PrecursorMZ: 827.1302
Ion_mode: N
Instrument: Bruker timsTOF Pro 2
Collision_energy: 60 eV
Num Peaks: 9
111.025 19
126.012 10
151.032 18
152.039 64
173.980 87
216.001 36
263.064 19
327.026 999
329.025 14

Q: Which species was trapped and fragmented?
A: [2M-H]-
Q: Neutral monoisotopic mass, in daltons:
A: 414.0697
Q: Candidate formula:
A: C17H16F2N2O6S
Q: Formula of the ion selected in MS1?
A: C34H31F4N4O12S2-
Q: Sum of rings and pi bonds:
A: 10
Q: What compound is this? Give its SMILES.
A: NC(=O)c1ccc(NS(=O)(=O)c2ccc(OCCCC(=O)O)c(F)c2)c(F)c1
